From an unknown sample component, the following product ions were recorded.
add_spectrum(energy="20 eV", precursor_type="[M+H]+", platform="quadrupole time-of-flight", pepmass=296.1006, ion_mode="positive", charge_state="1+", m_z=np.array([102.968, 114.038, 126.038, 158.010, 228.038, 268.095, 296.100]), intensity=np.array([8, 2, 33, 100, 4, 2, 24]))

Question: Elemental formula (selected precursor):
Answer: C12H18N5S2+
Question: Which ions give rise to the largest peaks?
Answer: 228.038 C7H10N5S2+, 158.010 C6H8NS2+, 126.038 C6H8NS+
Question: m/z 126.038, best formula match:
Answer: C6H8NS+
Question: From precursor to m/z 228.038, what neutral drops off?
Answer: C5H8
Question: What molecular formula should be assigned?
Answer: C12H17N5S2
Question: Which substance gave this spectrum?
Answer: 1-cyclopentyl-5-{[(2-ethyl-1,3-thiazol-4-yl)methyl]sulfanyl}-1H-1,2,3,4-tetrazole
Question: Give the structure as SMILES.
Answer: CCc1nc(CSc2nnnn2C2CCCC2)cs1
